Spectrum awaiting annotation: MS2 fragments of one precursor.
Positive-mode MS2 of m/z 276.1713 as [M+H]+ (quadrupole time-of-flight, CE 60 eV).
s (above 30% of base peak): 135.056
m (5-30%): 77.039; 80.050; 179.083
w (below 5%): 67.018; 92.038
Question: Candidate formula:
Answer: C15H21N3O2
Question: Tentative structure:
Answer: CC1=CCCN(C(=O)c2n[nH]c3c2CC(C)OC3C)C1
Question: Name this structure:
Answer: rac-1-[(5R,7S)-5,7-dimethyl-1H,4H,5H,7H-pyrano[3,4-c]pyrazole-3-carbonyl]-5-methyl-1,2,3,6-tetrahydropyridine
